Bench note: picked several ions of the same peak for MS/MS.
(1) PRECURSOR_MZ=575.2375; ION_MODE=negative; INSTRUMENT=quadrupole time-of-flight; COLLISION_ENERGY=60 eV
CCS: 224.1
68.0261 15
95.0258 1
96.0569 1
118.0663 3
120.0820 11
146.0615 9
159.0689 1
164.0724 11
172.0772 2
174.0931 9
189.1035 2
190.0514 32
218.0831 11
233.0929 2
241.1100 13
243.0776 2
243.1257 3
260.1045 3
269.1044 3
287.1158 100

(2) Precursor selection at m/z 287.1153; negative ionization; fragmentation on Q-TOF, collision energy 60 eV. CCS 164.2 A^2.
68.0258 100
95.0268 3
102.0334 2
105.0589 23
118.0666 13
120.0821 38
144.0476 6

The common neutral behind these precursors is 288.1224 from 575.2375 as [2M-H]-; 288.1226 from 287.1153 as [M-H]-.
Formula	C14H16N4O3
Fragments	from the [M-H]- precursor, 144.0476 C9H6NO-, 120.0821 C8H10N-, 118.0666 C8H8N-, 105.0589 C7H7N-, 68.0258 C2H2N3-
Smiles	CC(C(=O)Nc1cccc(CCC(=O)O)c1)n1cncn1
